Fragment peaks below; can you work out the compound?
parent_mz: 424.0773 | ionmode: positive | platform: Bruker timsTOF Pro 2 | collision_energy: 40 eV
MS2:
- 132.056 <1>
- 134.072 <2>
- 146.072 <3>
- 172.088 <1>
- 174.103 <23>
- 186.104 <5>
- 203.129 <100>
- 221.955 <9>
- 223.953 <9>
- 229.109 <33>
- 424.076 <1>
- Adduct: [M+H]+
- Which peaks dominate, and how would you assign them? 229.109 C12H13N4O+, 221.955 C9H5BrNO+, 203.129 C11H15N4+, 186.104 C11H12N3+, 174.103 C10H12N3+
- what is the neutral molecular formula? C20H18BrN5O
- SMILES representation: O=C(c1cc2cc(Br)ccc2[nH]1)N1CCCC(c2nnc3ccccn23)C1
